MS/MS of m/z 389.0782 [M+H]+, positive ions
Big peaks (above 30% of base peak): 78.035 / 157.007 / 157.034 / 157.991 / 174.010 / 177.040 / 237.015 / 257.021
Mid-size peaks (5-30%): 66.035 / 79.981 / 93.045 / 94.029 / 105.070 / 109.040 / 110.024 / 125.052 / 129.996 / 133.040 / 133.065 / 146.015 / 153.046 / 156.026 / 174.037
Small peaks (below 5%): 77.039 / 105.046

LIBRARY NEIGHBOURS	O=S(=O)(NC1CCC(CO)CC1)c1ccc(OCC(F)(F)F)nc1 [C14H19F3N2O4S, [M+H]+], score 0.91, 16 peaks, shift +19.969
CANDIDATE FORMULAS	C17H19F2O4PS (-0.1 ppm), C16H15F3N2O4S (+1.2 ppm), C12H19Cl2FN4O5 (-1.9 ppm), C16H14Cl2N8 (-2.4 ppm), C12H17N6O5PS (-2.5 ppm); 211 CHNOPSFCl formulas within 10 ppm
FORMULA	C16H15F3N2O4S
FRAGMENTS	157.007 C5H5N2O2S+; 146.015 C4H6N2O2S+; 133.065 C9H9O+; 105.070 C8H9+; 94.029 C5H4NO+; 79.981 H2NO2S+
GROUPS	sulfonamide; benzene ring; pyridine; trifluoromethyl
SMILES	O=S(=O)(NC1CCOc2ccccc21)c1ccc(OCC(F)(F)F)nc1
NAME	N-(3,4-dihydro-2H-1-benzopyran-4-yl)-6-(2,2,2-trifluoroethoxy)pyridine-3-sulfonamide
INSTRUMENT	Bruker timsTOF Pro 2
COLLISION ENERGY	60 eV
CCS	177.0
